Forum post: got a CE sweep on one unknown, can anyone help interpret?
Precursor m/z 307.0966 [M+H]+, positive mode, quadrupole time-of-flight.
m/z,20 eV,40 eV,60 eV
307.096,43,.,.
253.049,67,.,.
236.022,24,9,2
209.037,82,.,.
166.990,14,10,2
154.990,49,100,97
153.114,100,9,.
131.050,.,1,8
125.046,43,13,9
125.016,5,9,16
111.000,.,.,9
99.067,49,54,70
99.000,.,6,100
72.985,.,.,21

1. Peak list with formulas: 253.049 C10H10ClN4O2+, 236.022 C10H7ClN3O2+, 209.037 C11H10ClO2+, 166.990 C8H4ClO2+, 154.990 C7H4ClO2+, 125.046 C4H5N4O+, 125.016 C7H6Cl+, 99.067 C3H7N4+
2. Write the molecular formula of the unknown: C14H15ClN4O2
3. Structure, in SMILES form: c1ccc(OCC2CC2)c(C(=O)Nc2nncn2C)c1Cl
